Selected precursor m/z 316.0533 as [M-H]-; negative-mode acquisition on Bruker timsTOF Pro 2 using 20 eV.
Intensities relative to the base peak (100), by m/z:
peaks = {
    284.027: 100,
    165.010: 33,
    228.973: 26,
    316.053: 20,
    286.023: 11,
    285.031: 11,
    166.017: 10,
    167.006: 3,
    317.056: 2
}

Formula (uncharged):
C12H16ClN3O3S
What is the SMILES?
CCC(CS(=O)(=O)Nc1ccc(Cl)c2cn[nH]c12)OC
